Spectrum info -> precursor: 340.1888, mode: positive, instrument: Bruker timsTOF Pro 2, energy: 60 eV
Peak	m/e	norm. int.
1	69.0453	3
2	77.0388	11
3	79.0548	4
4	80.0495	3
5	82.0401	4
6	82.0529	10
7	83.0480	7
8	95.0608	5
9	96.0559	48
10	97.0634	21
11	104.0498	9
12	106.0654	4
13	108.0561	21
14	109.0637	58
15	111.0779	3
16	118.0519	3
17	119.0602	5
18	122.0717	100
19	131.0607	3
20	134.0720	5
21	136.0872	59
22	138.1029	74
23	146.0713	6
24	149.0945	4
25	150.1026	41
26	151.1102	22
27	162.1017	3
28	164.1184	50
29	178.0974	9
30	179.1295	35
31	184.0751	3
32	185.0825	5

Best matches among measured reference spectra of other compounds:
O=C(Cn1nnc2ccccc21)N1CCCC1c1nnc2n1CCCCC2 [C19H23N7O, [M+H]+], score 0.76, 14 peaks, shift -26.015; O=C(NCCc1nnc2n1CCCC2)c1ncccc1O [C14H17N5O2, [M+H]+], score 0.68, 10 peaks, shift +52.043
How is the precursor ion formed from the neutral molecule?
[M+H]+
Formulas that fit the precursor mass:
C16H34ClNS2 (-1.8 ppm), C17H21N7O (+2.3 ppm), C16H26ClN5O (-3.1 ppm), C13H29N3O5S (-3.7 ppm), C13H27ClFN5O2 (-6.5 ppm); 33 CHNOPSFCl formulas within 10 ppm
What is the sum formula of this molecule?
C17H21N7O
Report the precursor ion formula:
C17H22N7O+
Write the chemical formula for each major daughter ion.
138.1029 C7H12N3+, 136.0872 C7H10N3+, 122.0717 C6H8N3+
What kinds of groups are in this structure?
amide; benzene ring
What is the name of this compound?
2-(1H-1,2,3-benzotriazol-1-yl)-N-(1-{5H,6H,7H,8H,9H-[1,2,4]triazolo[4,3-a]azepin-3-yl}ethyl)acetamide
Predicted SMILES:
CC(NC(=O)Cn1nnc2ccccc21)c1nnc2n1CCCCC2
